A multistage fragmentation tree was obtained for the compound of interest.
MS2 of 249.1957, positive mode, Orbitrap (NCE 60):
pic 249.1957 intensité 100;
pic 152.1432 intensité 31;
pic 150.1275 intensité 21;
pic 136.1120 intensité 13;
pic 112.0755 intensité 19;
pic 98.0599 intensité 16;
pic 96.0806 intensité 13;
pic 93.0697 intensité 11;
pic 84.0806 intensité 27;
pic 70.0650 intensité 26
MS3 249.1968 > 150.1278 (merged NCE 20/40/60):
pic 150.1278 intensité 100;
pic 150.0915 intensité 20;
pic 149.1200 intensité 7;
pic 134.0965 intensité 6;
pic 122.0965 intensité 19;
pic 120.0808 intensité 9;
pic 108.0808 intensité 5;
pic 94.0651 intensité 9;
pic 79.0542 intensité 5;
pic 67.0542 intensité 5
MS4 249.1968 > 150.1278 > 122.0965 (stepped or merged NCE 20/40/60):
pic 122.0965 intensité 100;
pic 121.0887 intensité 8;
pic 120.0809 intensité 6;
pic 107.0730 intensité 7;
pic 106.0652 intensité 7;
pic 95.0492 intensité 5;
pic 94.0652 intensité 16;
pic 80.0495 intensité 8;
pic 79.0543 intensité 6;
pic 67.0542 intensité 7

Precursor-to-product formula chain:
C15H25N2O+ -(C5H9NO)-> C10H16N+ -(C2H4)-> C8H12N+
adduct	[M+H]+
formula	C15H24N2O
np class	Alkaloids; Lysine alkaloids
smiles	O=C1CCCC2C3CCCN4CCCC(CN12)C34
